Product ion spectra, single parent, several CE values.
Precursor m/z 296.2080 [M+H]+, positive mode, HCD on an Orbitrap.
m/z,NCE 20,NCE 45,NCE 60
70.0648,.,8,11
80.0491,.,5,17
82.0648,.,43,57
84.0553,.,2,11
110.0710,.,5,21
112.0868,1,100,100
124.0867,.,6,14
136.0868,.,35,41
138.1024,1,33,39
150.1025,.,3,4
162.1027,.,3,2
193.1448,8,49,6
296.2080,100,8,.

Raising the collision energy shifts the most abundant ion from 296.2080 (C14H26N5O2+) to 112.0868 (C5H10N3+).
Fragments: 193.1448 C10H17N4+; 138.1024 C7H12N3+; 136.0868 C7H10N3+; 124.0867 C6H10N3+; 112.0868 C5H10N3+; 110.0710 C5H8N3+; 82.0648 C5H8N+; 80.0491 C5H6N+
Formula: C14H25N5O2
Smiles: CCn1ccnc1N1CCN(CC(=O)NCCOC)CC1
